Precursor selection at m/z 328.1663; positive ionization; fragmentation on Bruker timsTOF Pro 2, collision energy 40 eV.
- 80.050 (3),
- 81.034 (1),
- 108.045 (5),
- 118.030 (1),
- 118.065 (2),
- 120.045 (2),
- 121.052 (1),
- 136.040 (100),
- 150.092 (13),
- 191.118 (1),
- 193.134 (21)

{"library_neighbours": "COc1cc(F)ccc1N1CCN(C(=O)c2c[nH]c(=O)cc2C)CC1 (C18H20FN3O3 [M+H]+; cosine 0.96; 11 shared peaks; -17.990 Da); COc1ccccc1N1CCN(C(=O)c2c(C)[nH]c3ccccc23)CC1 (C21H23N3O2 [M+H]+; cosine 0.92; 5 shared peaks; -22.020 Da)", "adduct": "[M+H]+", "formula": "C18H21N3O3", "smiles": "COc1ccccc1N1CCN(C(=O)c2c[nH]c(=O)cc2C)CC1"}
